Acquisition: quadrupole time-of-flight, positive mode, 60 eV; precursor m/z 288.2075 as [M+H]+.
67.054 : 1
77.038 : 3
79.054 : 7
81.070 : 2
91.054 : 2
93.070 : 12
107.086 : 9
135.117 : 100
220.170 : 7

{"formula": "C17H25N3O", "precursor_ion": "C17H26N3O+", "fragments": "220.170 C14H22NO+; 135.117 C10H15+; 107.086 C8H11+; 93.070 C7H9+; 79.054 C6H7+", "smiles": "O=C(NCCCn1ccnc1)C12CC3CC(CC(C3)C1)C2"}
